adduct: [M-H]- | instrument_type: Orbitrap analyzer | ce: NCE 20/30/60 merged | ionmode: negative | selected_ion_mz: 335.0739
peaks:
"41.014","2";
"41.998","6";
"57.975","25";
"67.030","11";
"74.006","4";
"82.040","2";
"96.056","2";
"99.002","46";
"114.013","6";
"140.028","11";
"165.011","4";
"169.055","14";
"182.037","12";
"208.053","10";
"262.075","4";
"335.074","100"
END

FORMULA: C15H17ClN4OS
DIAGNOSTIC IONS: 41.998 = cyanate
GROUPS: amide; benzene ring; aryl chloride
SMILES: c1cc(Cl)cc(CCC(=O)NC2CN(c3nnc(C)s3)C2)c1
